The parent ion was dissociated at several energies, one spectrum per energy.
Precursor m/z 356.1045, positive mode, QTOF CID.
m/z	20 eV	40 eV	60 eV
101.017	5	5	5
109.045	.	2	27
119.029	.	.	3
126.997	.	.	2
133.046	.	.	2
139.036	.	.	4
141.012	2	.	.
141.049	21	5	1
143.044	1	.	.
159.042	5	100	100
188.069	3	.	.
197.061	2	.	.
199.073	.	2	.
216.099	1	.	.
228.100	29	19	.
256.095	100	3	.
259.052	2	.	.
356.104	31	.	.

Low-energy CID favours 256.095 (C13H13F3NO+), whereas high-energy CID favours 159.042 (C8H6F3+).
Q: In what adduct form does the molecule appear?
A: [M+H]+
Q: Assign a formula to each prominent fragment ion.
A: 256.095 C13H13F3NO+; 228.100 C12H13F3N+; 159.042 C8H6F3+; 109.045 C7H6F+
Q: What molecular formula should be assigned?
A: C16H16F3N3OS
Q: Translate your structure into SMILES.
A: O=C(CN(Cc1ccc(C(F)(F)F)cc1)C1CC1)Nc1nccs1
